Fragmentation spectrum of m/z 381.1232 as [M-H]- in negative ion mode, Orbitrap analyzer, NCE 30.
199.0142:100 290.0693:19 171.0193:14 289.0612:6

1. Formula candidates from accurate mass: C24H18N2O3 (-3.3 ppm), C12H15F5N8O (+4.1 ppm), C21H28Cl2S (+4.2 ppm); 67 CHNOPSFCl formulas within 5 ppm
2. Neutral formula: C24H18N2O3
3. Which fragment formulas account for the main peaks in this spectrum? 290.0693 C17H10N2O3-; 289.0612 C17H9N2O3-; 199.0142 C10H3N2O3-; 171.0193 C9H3N2O2-
4. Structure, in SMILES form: c1cccc(COc2cc3c(=O)c(C#N)c[nH]c3cc2OCc2ccccc2)c1
5. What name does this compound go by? 6,7-bis(benzyloxy)-4-oxo-1,4-dihydroquinoline-3-carbonitrile
